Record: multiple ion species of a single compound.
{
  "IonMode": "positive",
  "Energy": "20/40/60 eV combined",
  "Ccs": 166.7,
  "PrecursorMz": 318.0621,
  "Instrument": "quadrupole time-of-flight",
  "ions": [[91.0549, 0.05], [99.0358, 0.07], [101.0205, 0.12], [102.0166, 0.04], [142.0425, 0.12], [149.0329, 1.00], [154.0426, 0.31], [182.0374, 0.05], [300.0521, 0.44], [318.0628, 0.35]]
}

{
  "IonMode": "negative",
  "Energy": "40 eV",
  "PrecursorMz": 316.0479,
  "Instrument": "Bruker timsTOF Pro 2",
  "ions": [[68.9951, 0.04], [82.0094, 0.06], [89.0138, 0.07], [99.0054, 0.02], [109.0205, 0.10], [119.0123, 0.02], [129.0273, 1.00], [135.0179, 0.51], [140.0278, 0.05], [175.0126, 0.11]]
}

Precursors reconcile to 317.0548 from 318.0621 as [M+H]+; 317.0552 from 316.0479 as [M-H]-.
Question: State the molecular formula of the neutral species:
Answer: C13H11ClF3N3O
Question: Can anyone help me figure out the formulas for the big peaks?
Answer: from the [M-H]- precursor, 175.0126 C6H2F3N2O-, 135.0179 C4H2F3N2-, 129.0273 C5H3F2N2-, 109.0205 C5H2FN2-, 89.0138 C5HN2-
Question: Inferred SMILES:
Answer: Cc1ccc(NC(=O)Cn2ccc(C(F)(F)F)n2)c(Cl)c1
